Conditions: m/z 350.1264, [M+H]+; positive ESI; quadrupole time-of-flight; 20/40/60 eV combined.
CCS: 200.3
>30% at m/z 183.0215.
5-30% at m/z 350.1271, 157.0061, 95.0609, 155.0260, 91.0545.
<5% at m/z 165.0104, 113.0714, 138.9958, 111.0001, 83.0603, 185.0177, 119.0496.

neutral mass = 349.1193
candidate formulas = C12H25F2NO4S2 (-0.5 ppm), C17H20ClN3O3 (-0.6 ppm), C15H25ClNO4P (-5.3 ppm), C13H16ClN9O (+7.1 ppm), C15H21F2NO4S (+9.1 ppm); 79 CHNOPSFCl formulas within 10 ppm
formula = C17H20ClN3O3
fragments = 183.0215 C9H8ClO2+; 157.0061 C7H6ClO2+; 95.0609 C5H7N2+
smiles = O1CCOc2c(Cl)cc(CNC3CCOC3c3ccnn3C)cc21
name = (2S,3S)-N-[(8-chloro-2,3-dihydro-1,4-benzodioxin-6-yl)methyl]-2-(1-methyl-1H-pyrazol-5-yl)oxolan-3-amine
